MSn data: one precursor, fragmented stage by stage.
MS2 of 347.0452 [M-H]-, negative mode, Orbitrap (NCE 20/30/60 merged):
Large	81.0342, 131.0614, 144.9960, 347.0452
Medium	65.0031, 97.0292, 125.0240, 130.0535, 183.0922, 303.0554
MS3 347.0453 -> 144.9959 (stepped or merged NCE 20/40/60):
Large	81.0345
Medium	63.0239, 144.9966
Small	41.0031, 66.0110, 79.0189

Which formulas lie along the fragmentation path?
C14H11N4O5S- -(C9H6N4O2)-> C5H5O3S-
formula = C14H12N4O5S
smiles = Cc1oc(C(=O)O)cc1S(=O)(=O)Nc1ccccc1-n1ccnn1
